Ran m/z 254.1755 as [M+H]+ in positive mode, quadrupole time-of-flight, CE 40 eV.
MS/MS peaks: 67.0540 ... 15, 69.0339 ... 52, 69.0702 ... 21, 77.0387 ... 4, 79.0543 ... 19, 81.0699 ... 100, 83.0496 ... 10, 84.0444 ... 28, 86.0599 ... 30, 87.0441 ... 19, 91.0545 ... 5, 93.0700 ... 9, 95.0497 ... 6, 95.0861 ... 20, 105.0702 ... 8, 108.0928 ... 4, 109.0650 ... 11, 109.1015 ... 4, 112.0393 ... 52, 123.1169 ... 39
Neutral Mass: 253.1678
Precursor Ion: C14H24NO3+
Fragments: 123.1169 C9H15+; 112.0393 C5H6NO2+; 95.0861 C7H11+; 86.0599 C4H8NO+; 84.0444 C4H6NO+; 81.0699 C6H9+; 69.0702 C5H9+; 69.0339 C4H5O+
Diagnostic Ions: 69.0702 = prenyl cation
Formula: C14H23NO3
Rdbe: 4
Groups: carboxylic acid; amide
Smiles: CC(C)=CC1C(C(=O)NCCCC(=O)O)C1(C)C
